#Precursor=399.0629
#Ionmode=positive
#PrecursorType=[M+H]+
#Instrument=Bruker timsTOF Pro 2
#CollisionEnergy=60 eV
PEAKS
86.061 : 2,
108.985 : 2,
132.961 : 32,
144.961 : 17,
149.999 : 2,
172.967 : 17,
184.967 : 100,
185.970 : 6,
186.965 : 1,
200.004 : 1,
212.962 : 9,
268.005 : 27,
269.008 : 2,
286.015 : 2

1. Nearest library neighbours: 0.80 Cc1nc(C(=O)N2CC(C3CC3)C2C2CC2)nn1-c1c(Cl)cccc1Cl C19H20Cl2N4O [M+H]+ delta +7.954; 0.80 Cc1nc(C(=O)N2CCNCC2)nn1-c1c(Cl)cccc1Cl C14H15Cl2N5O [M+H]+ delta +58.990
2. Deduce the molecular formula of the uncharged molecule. C16H16Cl2N4O4
3. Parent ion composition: C16H17Cl2N4O4+
4. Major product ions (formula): 268.005 C11H8Cl2N3O+; 144.961 C6H3Cl2+
5. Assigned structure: CCc1nc(C(=O)N2CCOCC2C(=O)O)nn1-c1c(Cl)cccc1Cl
